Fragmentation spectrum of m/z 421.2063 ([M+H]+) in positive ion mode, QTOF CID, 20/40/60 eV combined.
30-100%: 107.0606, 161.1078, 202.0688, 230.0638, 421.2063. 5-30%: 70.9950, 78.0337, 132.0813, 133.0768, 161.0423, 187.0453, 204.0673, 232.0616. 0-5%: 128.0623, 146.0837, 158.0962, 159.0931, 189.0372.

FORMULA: C24H28N4OS
SMILES: c1(-c2nc(C)c(C(=O)N(C)C3CCN(c4ccccn4)CC3)s2)ccc(C)cc1C
NAME: 2-(2,4-dimethylphenyl)-N,4-dimethyl-N-[1-(pyridin-2-yl)piperidin-4-yl]-1,3-thiazole-5-carboxamide
